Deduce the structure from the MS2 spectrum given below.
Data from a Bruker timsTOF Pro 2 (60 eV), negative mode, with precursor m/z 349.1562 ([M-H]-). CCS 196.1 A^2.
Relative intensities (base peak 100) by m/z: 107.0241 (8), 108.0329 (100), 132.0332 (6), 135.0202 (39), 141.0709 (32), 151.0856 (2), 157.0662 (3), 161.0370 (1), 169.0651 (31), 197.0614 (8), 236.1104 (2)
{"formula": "C21H22N2O3", "smiles": "CCCn1cc(NC(=O)Cc2coc3cc4c(cc23)CCC4)ccc1=O"}
